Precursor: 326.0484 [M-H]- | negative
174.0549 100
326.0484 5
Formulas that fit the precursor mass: C18H14FNS2 (+1.5 ppm), C15H15F2NOS2 (-1.9 ppm), C9H14F5NO4S (-2.1 ppm), C17H13NO4S (-2.6 ppm), C6H14F4N5O2PS (+4.5 ppm); 43 CHNOPSFCl formulas within 5 ppm. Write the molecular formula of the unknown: C17H13NO4S. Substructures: carboxylic acid; benzene ring; pyridine. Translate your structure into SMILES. Cn1c(=O)c(Sc2ccccc2C(=O)O)c(O)c2ccccc21. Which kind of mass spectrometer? Orbitrap ID-X. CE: NCE 20%.
